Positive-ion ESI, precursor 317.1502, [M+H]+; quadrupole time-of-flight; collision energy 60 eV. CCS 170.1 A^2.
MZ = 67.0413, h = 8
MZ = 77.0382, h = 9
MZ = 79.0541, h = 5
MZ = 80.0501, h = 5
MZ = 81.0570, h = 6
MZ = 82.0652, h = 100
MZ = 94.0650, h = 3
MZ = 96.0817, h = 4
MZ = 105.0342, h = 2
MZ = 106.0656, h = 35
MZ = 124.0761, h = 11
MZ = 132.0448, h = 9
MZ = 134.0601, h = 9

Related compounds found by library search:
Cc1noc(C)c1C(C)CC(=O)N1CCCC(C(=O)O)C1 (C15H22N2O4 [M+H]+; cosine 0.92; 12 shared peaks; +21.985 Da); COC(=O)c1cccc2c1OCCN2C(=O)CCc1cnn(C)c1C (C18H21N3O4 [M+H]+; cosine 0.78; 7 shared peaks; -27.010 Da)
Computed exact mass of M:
316.1423
Formula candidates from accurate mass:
C14H21FN2O5 (-1.7 ppm), C17H20N2O4 (+1.9 ppm), C7H19ClF2N10 (-6.8 ppm), C16H23F2O2P (+8.1 ppm), C10H25N2O7P (+9.4 ppm); 46 CHNOPSFCl formulas within 10 ppm
State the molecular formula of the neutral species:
C17H20N2O4
Which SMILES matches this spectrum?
Cc1noc(C)c1C(C)CC(=O)Nc1ccccc1CC(=O)O
